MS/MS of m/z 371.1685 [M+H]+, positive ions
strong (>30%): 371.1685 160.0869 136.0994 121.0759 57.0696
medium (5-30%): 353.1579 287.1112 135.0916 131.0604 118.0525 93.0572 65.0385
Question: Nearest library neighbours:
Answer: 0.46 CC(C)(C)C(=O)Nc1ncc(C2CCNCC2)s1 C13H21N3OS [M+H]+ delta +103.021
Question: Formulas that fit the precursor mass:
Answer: C17H21F3N4O2 (-1.2 ppm), C13H31N4O2PS2 (-3.7 ppm), C18H26O8 (-4.2 ppm), C14H22F4N4O3 (-4.3 ppm); 42 CHNOPSFCl formulas within 5 ppm
Question: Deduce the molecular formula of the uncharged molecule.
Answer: C17H21F3N4O2
Question: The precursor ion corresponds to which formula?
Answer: C17H22F3N4O2+
Question: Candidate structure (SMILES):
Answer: CN(C)c1ccc(NC(=O)C(C)(C)C)c(Cc2nnc(C(F)(F)F)o2)c1
Question: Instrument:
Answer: Orbitrap ID-X, MSn scans merged into one pseudo-MS2
Question: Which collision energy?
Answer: merged NCE 20/30/40/60
